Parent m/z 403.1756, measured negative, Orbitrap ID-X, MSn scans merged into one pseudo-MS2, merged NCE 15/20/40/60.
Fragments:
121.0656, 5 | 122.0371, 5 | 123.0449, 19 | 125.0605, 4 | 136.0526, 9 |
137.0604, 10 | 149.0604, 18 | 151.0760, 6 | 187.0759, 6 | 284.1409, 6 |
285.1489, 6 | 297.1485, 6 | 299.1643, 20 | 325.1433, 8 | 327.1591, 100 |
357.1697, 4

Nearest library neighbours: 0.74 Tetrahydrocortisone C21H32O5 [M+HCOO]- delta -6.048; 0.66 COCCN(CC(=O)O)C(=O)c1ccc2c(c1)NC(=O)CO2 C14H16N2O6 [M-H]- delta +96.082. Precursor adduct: [M+HCOO]-. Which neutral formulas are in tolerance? C15H27N4O4P (+1.1 ppm), C21H26O5 (-1.7 ppm), C12H28F2N6S2 (-3.1 ppm), C14H26N6O3S (-3.7 ppm), C14H32ClN2O4P (-4.0 ppm); 30 CHNOPSFCl formulas within 5 ppm. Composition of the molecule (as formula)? C21H26O5. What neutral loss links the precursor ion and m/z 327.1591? C2H4O3. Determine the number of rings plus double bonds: 9. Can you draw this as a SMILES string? CC12C=CC(=O)C=C1CCC1C2C(=O)CC2(C)C1CCC2(O)C(=O)CO. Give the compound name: prednisone.
